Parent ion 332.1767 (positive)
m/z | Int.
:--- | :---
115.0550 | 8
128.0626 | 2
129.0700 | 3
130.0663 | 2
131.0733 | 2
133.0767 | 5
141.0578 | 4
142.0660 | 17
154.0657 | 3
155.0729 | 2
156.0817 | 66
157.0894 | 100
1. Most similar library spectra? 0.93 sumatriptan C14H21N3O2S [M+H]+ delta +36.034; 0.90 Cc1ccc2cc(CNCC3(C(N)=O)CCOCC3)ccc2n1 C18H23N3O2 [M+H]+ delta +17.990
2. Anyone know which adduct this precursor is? [M+H]+
3. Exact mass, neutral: 331.1685
4. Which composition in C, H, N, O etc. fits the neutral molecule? C21H21N3O
5. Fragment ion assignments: 157.0894 C11H11N+, 156.0817 C11H10N+, 154.0657 C11H8N+, 142.0660 C10H8N+, 141.0578 C10H7N+, 133.0767 C8H9N2+, 115.0550 C9H7+
6. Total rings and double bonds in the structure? 13
7. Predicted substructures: lactam, aniline nitrogen, benzene ring, pyridine
8. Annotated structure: N(Cc1ccc2nc(C)ccc2c1)c1ccc2c(c1)CCC(=O)N2C
9. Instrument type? Bruker timsTOF Pro 2
10. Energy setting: 60 eV
11. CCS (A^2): 192.2
